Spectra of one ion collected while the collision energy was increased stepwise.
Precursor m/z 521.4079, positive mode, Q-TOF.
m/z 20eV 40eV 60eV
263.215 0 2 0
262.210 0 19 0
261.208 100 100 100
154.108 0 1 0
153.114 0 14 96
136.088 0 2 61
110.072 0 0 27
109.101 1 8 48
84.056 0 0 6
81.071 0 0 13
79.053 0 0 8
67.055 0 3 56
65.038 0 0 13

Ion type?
[2M+H]+
So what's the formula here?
C15H24N4
Which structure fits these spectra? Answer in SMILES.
Cc1nnc2n1CC(NC(C)C1CC1C1CC1)CC2
